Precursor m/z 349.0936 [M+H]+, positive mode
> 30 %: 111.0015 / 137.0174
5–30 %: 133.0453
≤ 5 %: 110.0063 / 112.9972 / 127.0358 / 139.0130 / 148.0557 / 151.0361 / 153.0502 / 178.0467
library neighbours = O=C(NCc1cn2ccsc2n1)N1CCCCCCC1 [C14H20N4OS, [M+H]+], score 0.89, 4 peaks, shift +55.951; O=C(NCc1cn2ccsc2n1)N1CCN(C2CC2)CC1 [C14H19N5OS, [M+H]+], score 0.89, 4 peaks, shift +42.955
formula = C16H14F2N4OS
precursor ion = C16H15F2N4OS+
smiles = O=C(NCc1cn2ccsc2n1)N1CCc2c(F)ccc(F)c2C1
instrument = Bruker timsTOF Pro 2
collision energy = 60 eV
ccs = 181.1
